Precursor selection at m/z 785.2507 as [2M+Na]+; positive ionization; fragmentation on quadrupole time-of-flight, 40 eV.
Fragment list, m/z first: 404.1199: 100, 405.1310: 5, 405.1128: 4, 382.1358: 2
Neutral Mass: 381.1300
Precursor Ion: C36H36F6N6NaO6+
Formula: C18H18F3N3O3
Rdbe: 10
Smiles: O=C(c1ccc(-c2noc(C(F)(F)F)n2)cc1)N1CCCOC2CCCC21
